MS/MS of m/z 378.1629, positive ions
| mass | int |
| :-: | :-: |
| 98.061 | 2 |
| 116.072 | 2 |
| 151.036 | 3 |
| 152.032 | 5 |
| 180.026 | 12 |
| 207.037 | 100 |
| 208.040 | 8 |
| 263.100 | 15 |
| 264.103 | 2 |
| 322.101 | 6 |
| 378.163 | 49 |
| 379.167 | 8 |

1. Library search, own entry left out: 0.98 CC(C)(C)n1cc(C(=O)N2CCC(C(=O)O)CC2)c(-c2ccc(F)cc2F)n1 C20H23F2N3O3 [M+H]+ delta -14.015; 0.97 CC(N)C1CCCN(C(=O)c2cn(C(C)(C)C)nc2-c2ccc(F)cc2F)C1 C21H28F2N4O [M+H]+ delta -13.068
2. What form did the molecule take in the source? [M+H]+
3. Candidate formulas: C13H29ClFN3O4S (+1.3 ppm), C19H21F2N3O3 (+1.4 ppm), C16H26Cl2FN5 (+1.8 ppm), C21H28ClNOS (-6.3 ppm), C16H31Cl2F2NS (+9.0 ppm); 92 CHNOPSFCl formulas within 10 ppm
4. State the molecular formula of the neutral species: C19H21F2N3O3
5. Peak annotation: 322.101 C15H14F2N3O3+, 263.100 C14H13F2N2O+, 207.037 C10H5F2N2O+
6. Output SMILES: C(C)(C)(C)n1cc(C(=O)N2CCC(C(=O)O)C2)c(-c2ccc(F)cc2F)n1
7. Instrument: Bruker timsTOF Pro 2
8. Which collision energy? 20/40/60 eV combined
9. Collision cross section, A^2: 190.7
